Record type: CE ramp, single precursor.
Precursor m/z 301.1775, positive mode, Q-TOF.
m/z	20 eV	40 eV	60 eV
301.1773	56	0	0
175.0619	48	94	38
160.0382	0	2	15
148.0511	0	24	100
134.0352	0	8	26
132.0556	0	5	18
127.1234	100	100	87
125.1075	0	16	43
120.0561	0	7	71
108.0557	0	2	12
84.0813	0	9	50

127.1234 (C7H15N2+) rules the low-energy spectrum, and 148.0511 (C7H6N3O+) rules the high-energy one.
- Adduct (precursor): [M+H]+
- Annotated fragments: 175.0619 C8H7N4O+; 160.0382 C7H4N4O+; 148.0511 C7H6N3O+; 134.0352 C6H4N3O+; 132.0556 C7H6N3+; 127.1234 C7H15N2+; 125.1075 C7H13N2+; 120.0561 C6H6N3+
- What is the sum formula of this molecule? C15H20N6O
- Can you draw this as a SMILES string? Cn1cc(-c2n[nH]cc2C(=O)N2CCN3CCCC3C2)cn1
